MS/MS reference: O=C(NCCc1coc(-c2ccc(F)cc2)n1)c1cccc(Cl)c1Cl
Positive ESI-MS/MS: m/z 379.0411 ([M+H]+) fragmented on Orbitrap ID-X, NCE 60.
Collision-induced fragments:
less abundant [5-30%]: 43.018 123.024 135.060 162.071 190.066. abundant [above 30% of base peak]: 69.033 122.040 172.955.
